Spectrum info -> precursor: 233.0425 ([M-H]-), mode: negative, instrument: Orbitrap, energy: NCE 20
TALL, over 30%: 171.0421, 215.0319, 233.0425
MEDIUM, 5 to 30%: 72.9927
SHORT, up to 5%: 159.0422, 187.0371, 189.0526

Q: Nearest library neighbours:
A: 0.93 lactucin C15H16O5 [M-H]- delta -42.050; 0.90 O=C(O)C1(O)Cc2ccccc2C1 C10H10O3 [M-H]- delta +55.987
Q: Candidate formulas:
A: C6H8F2N6S (-0.6 ppm), C8H11F5S (-1.6 ppm), C10H9F3O3 (-2.6 ppm); 10 CHNOPSFCl formulas within 5 ppm
Q: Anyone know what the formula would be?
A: C10H9F3O3
Q: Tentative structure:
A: FC(F)(F)c1cccc(CC(O)C(=O)O)c1
